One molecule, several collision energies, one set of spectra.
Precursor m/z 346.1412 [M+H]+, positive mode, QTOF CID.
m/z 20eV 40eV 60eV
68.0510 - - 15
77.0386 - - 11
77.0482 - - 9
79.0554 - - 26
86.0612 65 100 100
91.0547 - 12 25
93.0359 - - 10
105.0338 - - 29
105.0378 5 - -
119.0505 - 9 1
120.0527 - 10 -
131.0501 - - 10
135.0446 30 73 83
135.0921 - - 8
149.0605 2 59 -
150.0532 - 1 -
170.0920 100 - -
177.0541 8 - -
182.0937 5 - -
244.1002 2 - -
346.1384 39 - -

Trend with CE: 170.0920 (C7H12N3O2+) dominant early, 86.0612 (C4H8NO+) dominant late.
1. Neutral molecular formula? C17H19N3O5
2. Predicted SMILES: Cc1noc(C2CC(O)CN2C(=O)CCc2cccc3c2OCO3)n1
